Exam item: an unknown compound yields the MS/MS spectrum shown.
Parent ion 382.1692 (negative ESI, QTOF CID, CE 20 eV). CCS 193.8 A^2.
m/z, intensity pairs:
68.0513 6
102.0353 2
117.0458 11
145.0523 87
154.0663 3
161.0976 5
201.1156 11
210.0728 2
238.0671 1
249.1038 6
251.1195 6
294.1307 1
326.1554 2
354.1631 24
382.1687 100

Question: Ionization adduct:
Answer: [M-H]-
Question: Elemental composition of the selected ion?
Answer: C20H21FN5O2-
Question: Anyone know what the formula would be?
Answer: C20H22FN5O2
Question: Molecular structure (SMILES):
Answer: COCc1cc(F)ccc1NC(=O)C(C(C)C)n1nnc(-c2ccccc2)n1
Question: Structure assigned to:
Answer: N-[4-fluoro-2-(methoxymethyl)phenyl]-3-methyl-2-(5-phenyl-2H-1,2,3,4-tetrazol-2-yl)butanamide
